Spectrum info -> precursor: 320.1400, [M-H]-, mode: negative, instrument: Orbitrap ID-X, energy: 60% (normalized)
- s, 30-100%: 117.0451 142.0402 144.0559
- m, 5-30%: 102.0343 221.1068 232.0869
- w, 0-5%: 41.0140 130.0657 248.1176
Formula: C19H19N3O2
Smiles: CCOC(=O)c1nc(NC(C)c2ccccc2)c2ccccc2n1
